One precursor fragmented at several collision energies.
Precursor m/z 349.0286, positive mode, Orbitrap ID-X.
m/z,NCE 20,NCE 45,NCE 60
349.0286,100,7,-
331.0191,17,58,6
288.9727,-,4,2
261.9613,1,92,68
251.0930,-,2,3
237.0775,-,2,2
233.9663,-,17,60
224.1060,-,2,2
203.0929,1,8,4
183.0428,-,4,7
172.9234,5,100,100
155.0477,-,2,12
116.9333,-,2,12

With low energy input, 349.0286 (C14H14BrN4O2+) is the prominent product ion; with high energy input, 172.9234 (C5H2BrO2+) is.
{"adduct": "[M+H]+", "fragments": "331.0191 C14H12BrN4O+, 172.9234 C5H2BrO2+, 116.9333 C3H2Br+", "formula": "C14H13BrN4O2", "name": "5-BROMO-N-[2-(PROPAN-2-YL)-[1,2,4]TRIAZOLO[1,5-A]PYRIDIN-8-YL]FURAN-2-CARBOXAMIDE", "smiles": "CC(C)c1nc2c(NC(=O)c3ccc(Br)o3)cccn2n1"}
